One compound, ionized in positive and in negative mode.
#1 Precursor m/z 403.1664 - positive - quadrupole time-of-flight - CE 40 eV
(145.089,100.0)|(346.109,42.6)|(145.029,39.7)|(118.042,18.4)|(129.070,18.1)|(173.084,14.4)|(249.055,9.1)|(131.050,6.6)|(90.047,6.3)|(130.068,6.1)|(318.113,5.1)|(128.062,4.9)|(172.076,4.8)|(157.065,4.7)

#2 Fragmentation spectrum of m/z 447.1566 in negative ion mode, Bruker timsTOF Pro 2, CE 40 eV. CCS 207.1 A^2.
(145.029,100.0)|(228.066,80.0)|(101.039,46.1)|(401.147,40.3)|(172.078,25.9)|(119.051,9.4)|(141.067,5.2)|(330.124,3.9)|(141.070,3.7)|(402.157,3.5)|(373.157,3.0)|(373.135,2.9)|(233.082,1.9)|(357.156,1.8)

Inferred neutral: 402.1591 from 403.1664 as [M+H]+; 402.1584 from 447.1566 as [M+HCOO]-
Q: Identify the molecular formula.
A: C24H22N2O4
Q: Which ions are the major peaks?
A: from the [M+HCOO]- precursor, 401.147 C24H21N2O4-, 228.066 C13H10NO3-, 172.078 C11H10NO-, 145.029 C9H5O2-, 101.039 C8H5-
Q: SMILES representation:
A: O=C(NC1CC1)c1ccc(CN(C(=O)c2cc3ccccc3c(=O)o2)C2CC2)cc1
